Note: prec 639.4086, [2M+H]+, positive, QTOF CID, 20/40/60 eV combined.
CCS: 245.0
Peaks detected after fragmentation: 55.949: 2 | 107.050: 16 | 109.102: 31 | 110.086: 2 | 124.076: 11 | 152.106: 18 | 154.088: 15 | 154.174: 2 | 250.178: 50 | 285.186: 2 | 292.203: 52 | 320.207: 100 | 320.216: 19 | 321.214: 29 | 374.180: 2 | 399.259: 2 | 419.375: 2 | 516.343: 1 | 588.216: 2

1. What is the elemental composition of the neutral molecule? C16H25N5O2
2. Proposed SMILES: CC1(C)CN(C(=O)CC2(n3cnnn3)CCOCC2)C1C1CC1
